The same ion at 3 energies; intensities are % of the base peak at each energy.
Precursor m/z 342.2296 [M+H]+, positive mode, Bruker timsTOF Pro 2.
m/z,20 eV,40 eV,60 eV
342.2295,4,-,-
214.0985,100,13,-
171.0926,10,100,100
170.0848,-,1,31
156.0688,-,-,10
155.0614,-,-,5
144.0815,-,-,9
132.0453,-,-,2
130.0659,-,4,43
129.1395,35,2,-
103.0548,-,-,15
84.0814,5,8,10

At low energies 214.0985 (C12H12N3O+) dominates the spectrum; 171.0926 (C11H11N2+) does so at high energies.
1. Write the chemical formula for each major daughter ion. 214.0985 C12H12N3O+; 171.0926 C11H11N2+; 170.0848 C11H10N2+; 129.1395 C7H17N2+
2. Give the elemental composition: C19H27N5O
3. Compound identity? 3-(dimethylamino)-N-[(1-methyl-1H-imidazol-2-yl)(phenyl)methyl]piperidine-1-carboxamide
4. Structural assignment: CN(C)C1CCCN(C(=O)NC(c2ccccc2)c2nccn2C)C1
